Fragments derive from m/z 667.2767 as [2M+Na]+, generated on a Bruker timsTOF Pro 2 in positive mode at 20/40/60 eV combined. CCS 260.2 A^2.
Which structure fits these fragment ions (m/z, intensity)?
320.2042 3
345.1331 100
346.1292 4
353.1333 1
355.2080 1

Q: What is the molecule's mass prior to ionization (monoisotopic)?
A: 322.1430
Q: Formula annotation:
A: C18H18N4O2
